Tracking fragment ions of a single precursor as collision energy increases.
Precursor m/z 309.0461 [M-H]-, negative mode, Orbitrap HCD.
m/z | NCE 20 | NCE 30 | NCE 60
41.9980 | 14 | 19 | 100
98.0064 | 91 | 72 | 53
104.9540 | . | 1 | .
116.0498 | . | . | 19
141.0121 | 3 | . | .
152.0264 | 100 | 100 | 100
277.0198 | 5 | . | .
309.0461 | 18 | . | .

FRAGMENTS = 98.0064 C4H4NS-, 41.9980 CNO-
FORMULA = C14H15ClN2O2S
SMILES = COC(CNC(=O)Nc1cccs1)c1ccccc1Cl
